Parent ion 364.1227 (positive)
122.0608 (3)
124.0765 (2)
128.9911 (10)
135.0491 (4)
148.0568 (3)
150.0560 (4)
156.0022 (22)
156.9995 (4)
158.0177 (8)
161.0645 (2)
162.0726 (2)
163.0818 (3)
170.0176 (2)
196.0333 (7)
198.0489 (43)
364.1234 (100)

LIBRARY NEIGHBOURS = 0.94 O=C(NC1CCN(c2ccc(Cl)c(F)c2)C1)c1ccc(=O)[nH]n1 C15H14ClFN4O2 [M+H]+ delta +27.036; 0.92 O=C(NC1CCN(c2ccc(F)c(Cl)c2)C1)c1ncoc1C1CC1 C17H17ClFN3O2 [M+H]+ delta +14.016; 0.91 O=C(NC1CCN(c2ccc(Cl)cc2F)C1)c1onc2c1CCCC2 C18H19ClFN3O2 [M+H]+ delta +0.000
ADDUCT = [M+H]+
FORMULA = C18H19ClFN3O2
SMILES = c12noc(C(=O)NC3CCN(c4ccc(F)c(Cl)c4)C3)c1CCCC2
INSTRUMENT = Bruker timsTOF Pro 2
COLLISION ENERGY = stepped 20/40/60 eV
CCS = 189.7
